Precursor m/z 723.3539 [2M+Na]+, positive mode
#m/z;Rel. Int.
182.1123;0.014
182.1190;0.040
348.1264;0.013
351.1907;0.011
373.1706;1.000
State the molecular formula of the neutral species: C16H25F3N2O3. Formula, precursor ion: C32H50F6N4NaO6+. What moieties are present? carboxylic acid; amide; tertiary amine; pyrrolidine; trifluoromethyl. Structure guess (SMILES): O=C(CN1CC(C(=O)O)C(C(F)(F)F)C1)NCCC1CCCCC1. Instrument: Bruker timsTOF Pro 2. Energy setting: 40 eV. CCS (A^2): 258.9.
